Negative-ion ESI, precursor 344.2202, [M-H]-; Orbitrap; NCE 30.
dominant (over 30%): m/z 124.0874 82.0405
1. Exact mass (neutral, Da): 345.2277
2. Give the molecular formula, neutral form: C17H27N7O
3. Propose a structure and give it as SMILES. O=C(Nc1ccnn1CCC)NC1CCCN(c2cc(C)nn2C)C1
